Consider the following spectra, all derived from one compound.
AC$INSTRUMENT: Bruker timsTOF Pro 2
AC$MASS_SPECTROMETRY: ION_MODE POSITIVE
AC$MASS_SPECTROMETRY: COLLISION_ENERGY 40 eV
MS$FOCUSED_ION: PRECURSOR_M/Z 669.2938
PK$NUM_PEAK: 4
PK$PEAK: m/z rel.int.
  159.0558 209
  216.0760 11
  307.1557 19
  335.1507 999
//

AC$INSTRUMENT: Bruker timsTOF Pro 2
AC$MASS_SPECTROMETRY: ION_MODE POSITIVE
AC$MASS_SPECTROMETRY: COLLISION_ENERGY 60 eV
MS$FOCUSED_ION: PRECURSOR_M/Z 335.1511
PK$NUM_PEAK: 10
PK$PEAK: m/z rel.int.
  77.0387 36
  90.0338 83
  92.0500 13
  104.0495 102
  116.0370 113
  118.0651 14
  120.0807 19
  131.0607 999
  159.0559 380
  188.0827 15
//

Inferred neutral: 334.1433 from 669.2938 as [2M+H]+; 334.1438 from 335.1511 as [M+H]+
Question: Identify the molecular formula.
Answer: C19H18N4O2
Question: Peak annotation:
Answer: from the [M+H]+ precursor, 159.0559 C9H7N2O+; 131.0607 C8H7N2+; 116.0370 C7H4N2+; 104.0495 C7H6N+; 90.0338 C6H4N+
Question: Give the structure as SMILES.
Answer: Cn1cnc2cc(C(=O)N3CCN(c4ccccc4)C(=O)C3)ccc21
